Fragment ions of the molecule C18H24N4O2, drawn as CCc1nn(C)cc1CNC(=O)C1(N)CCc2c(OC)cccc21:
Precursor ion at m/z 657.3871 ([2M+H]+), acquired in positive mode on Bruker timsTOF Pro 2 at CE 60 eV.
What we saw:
(83.061, 0.02) [C4H7N2+];(109.077, 0.02) [C6H9N2+];(111.093, 0.26) [C6H11N2+];(123.093, 0.61) [C7H11N2+];(138.103, 1.00) [C7H12N3+];(139.098, 0.02) [C6H11N4+];(147.081, 0.46) [C10H11O+];(162.092, 0.03) [C10H12NO+];(166.099, 0.02) [C8H12N3O+];(173.061, 0.06) [C11H9O2+];(255.149, 0.75);(312.171, 0.24) [C18H22N3O2+];(329.197, 0.10) [C18H25N4O2+]
CCS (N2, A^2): 255.3
